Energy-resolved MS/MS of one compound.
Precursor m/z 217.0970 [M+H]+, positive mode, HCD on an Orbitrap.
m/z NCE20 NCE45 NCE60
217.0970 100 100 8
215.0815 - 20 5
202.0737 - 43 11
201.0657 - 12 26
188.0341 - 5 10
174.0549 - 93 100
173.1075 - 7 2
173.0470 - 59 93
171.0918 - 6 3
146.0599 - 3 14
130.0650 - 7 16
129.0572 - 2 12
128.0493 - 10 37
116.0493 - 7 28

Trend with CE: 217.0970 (C12H13N2O2+) dominant early, 174.0549 (C10H8NO2+) dominant late.
FRAGMENTS: 202.0737 C11H10N2O2+, 201.0657 C11H9N2O2+, 174.0549 C10H8NO2+, 173.0470 C10H7NO2+, 146.0599 C9H8NO+, 130.0650 C9H8N+, 129.0572 C9H7N+, 128.0493 C9H6N+
FORMULA: C12H12N2O2
SMILES: CN(C)c1cc(C(=O)O)c2ccccc2n1
